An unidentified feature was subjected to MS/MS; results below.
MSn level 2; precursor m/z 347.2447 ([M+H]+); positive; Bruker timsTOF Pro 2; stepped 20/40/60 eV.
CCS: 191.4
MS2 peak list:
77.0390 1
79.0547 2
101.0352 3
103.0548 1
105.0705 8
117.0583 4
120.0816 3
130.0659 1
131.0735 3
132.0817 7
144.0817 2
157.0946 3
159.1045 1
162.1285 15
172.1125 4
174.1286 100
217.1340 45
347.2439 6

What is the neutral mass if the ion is [M+H]+? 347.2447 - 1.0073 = 346.2374 Da.
Only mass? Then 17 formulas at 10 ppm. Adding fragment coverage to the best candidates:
C19H30N4O2 +1.6 ppm, 98%
C14H28F2N8 -8.9 ppm, 44%
C15H26N10 +9.3 ppm, 98%
The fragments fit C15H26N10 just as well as C19H30N4O2, but the true formula is C19H30N4O2 (+1.6 ppm, RDBE 7).
Assign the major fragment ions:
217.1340 C13H17N2O+, loss of C6H14N2O
174.1286 C12H16N+, loss of C7H15N3O2
162.1285 C11H16N+, loss of C8H15N3O2
132.0817 C9H10N+, loss of C10H21N3O2
105.0705 C8H9+, loss of C11H22N4O2
Bond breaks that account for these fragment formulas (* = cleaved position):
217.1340 *C(=O)NCc1ccc(C)cc1N1CCCC1
174.1286 *Cc1ccc(C)cc1N1CCCC1
162.1285 *c1ccc(C)cc1N1CCCC1
105.0705 *Cc1ccc(C)cc1*
The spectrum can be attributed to N-tert-butyl-2-[({[4-methyl-2-(pyrrolidin-1-yl)phenyl]methyl}carbamoyl)amino]acetamide, C19H30N4O2, Cc1ccc(CNC(=O)NCC(=O)NC(C)(C)C)c(N2CCCC2)c1.
